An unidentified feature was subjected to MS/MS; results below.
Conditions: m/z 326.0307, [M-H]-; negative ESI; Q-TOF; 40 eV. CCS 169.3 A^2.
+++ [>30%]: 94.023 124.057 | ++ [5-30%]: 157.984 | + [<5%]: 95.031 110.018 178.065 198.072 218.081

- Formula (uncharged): C14H11F2NO4S
- Assigned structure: c1cccc(N(C)S(=O)(=O)c2cc(C(=O)O)ccc2F)c1F
